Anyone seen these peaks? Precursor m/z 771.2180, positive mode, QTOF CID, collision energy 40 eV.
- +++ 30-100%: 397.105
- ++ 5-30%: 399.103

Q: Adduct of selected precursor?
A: [2M+Na]+
Q: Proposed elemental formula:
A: C18H19ClN4O3
Q: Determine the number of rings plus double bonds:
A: 11
